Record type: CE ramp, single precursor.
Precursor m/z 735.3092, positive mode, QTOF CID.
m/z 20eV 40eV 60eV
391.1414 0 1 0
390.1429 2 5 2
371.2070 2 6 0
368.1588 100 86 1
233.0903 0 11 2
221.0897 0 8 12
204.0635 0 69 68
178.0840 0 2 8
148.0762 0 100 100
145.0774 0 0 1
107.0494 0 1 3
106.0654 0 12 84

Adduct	[2M+H]+
Fragments	221.0897 C9H12F3N2O+; 204.0635 C9H9F3NO+; 148.0762 C9H10NO+; 106.0654 C7H8N+
Formula	C18H20F3N3O2
Smiles	CC(=O)Nc1ccc(CNC(=O)c2cc(C)n(CC(F)(F)F)c2C)cc1
